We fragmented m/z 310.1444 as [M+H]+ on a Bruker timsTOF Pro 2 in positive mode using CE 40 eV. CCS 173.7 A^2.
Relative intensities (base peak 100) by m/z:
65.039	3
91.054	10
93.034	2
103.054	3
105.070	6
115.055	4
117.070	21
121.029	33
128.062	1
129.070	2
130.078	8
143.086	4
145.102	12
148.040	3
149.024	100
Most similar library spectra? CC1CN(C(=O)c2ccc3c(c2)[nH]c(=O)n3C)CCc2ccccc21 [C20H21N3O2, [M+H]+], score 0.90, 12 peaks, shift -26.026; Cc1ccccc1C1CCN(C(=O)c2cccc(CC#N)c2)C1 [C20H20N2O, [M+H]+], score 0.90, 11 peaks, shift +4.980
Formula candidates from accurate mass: C12H19N7OS (-0.2 ppm), C13H25Cl2N3O (-1.1 ppm), C19H19NO3 (+2.0 ppm); 32 CHNOPSFCl formulas within 10 ppm
Molecular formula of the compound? C19H19NO3
What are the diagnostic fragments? 91.054 = benzyl/tropylium
Proposed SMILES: CCC1c2ccccc2CCN1C(=O)c1cccc(C(=O)O)c1
